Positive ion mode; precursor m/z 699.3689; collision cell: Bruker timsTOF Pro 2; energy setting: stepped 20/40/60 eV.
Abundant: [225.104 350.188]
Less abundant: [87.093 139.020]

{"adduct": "[2M+H]+", "neutral_mass": "349.1802", "formula": "C18H24FN3O3", "fragments": "350.188 C18H25FN3O3+, 139.020 C7H4FO2+, 87.093 C4H11N2+", "smiles": "O=C(NC1CCCCC1)N1CCN(C(=O)c2ccc(O)cc2F)CC1"}
